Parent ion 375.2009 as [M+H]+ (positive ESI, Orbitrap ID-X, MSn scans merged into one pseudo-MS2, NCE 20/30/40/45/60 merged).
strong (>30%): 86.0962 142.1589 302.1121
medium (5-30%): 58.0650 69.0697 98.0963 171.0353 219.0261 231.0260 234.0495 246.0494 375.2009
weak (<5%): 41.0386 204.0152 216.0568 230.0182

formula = C20H27FN4S
neutral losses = C4H11N (diethylamine) to 302.1121
rdbe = 9
smiles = CCN(CC)CCCC(C)Nc1c(C#N)c(SC)nc2ccc(F)cc12
